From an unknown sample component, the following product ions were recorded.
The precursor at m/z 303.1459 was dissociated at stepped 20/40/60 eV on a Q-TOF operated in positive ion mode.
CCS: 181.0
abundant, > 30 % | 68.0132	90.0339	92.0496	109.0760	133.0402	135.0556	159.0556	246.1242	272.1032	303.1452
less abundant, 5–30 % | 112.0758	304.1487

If [M+H]+ is correct, the neutral compound is 303.1459 - 1.0073 = 302.1386 Da.
Mass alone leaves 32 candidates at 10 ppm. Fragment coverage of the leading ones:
C12H19FN4O4 -1.4 ppm, 82%
C15H18N4O3 +2.4 ppm, 95%
C13H20F2N4S +3.1 ppm, 60%
C10H19ClN8O +5.3 ppm, 82%
C9H19N8O2P +5.8 ppm, 88%
Formula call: C15H18N4O3 | +2.4 ppm | RDBE 9
Candidate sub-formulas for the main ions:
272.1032 C14H14N3O3+, loss of methylamine (CH5N)
246.1242 C13H16N3O2+, loss of C2H3NO
159.0556 C9H7N2O+, loss of C6H12N2O2
109.0760 C6H9N2+, loss of C9H10N2O3
92.0496 C6H6N+, loss of C9H13N3O3
90.0339 C6H4N+, loss of C9H15N3O3
68.0132 C3H2NO+, loss of C12H17N3O2
Final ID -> N(C(=O)c1cc(C(C)C)no1)c1cccc(NC(=O)NC)c1 | C15H18N4O3
